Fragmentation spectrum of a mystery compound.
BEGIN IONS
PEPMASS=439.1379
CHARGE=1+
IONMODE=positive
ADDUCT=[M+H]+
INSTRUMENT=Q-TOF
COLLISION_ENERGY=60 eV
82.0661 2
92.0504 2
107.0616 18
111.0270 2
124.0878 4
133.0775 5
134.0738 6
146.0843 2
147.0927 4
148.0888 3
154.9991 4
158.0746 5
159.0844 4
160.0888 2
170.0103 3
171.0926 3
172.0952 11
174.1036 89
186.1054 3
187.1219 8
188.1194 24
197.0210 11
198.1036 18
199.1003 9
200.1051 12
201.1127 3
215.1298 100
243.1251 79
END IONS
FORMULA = C21H22N6OS2
SMILES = Cc1cc(C)nc(-n2nc(C)c(CC(=O)Nc3nc(-c4ccc(C)s4)cs3)c2C)n1
